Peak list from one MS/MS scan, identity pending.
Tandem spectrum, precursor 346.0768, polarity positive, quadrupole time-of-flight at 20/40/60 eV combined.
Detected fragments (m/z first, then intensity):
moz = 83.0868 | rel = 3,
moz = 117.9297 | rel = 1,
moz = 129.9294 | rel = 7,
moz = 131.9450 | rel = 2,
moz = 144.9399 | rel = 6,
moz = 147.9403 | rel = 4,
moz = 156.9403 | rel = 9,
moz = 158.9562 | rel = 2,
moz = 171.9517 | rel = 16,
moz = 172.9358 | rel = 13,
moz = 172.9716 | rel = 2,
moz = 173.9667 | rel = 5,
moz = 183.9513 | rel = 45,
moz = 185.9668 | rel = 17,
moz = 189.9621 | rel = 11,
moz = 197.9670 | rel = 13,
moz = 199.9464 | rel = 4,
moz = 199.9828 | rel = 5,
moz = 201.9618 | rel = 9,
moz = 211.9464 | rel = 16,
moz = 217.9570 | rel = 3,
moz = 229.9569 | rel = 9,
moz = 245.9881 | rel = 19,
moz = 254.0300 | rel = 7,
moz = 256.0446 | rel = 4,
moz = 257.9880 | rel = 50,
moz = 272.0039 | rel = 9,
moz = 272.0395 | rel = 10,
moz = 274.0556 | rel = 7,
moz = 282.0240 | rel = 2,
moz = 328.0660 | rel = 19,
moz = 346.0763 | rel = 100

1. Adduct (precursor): [M+H]+
2. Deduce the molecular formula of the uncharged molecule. C13H20BrN3O3
3. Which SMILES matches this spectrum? n1cc(Br)c(NCC(O)C(C)(C)C)nc1C(=O)OCC
